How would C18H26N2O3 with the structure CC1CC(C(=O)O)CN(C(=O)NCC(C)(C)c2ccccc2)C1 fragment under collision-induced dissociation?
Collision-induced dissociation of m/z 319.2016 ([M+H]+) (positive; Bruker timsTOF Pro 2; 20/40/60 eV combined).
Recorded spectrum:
BIG PEAKS, > 30 %: 98.097 [C6H12N+],126.092 [C7H12NO+],144.103 [C7H14NO2+],319.202 [C18H27N2O3+]. MID-SIZE PEAKS, 5–30 %: 81.070 [C6H9+],91.054 [C7H7+],301.191 [C18H25N2O2+]. SMALL PEAKS, ≤ 5 %: 69.070 [C5H9+],70.065 [C4H8N+],79.055 [C6H7+],105.070 [C8H9+],133.101 [C10H13+],142.087 [C7H12NO2+],169.098 [C8H13N2O2+],170.082 [C8H12NO3+].
